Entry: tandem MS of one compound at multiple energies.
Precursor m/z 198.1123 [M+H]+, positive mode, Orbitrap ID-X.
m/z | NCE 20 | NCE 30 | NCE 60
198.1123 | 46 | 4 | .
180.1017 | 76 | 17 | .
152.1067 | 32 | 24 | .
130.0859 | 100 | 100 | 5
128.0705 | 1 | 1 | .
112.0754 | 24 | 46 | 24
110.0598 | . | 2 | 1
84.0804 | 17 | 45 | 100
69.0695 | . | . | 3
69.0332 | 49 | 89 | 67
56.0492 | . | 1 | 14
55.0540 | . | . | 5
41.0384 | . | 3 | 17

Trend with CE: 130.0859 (C6H12NO2+) dominant early, 84.0804 (C5H10N+) dominant late.
- Dominant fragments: 180.1017 C10H14NO2+, 152.1067 C9H14NO+, 130.0859 C6H12NO2+, 112.0754 C6H10NO+, 84.0804 C5H10N+, 69.0332 C4H5O+, 56.0492 C3H6N+, 41.0384 C3H5+
- Give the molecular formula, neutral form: C10H15NO3
- What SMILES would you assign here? O=C(O)C1CCCN(C(=O)C2CC2)C1
